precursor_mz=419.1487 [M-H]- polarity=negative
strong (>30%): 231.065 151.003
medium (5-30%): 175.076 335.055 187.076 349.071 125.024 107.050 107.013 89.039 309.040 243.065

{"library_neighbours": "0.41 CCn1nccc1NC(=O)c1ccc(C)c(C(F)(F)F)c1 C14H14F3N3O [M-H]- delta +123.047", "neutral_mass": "420.1573", "formula": "C25H24O6", "diagnostic_ions": "151.003 = flavonoid A-ring RDA ion (1,3A-)", "class": "Phenylpropanoids and polyketides > Flavonoids", "np_class": "Shikimates and Phenylpropanoids > Flavonoids", "smiles": "CC(C)=CCc1c(-c2ccc(O)c3c2OC(C)(C)C=C3)oc2cc(O)cc(O)c2c1=O", "name": "Kuwanon A", "reported_from": "Morus alba, Morus lhou", "instrument": "Orbitrap ID-X", "collision_energy": "60% (normalized)"}
